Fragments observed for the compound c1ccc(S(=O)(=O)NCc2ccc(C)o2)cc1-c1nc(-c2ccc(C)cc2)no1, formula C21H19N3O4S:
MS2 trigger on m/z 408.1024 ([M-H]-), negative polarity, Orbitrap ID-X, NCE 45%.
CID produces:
+++ (30-100%): 64.970; 235.087
++ (5-30%): 41.998; 63.962; 131.060; 249.090; 299.049
